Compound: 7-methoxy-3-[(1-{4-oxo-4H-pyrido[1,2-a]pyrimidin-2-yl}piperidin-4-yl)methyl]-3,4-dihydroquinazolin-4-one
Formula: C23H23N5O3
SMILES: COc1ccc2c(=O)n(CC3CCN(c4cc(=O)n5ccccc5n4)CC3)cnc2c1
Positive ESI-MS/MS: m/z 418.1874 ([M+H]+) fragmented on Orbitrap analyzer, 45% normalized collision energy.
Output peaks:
mz,intensity
96.0803,3
98.0960,66
145.0392,12
150.0547,2
162.0547,5
174.0661,3
177.0656,3
240.1129,2
242.1288,100
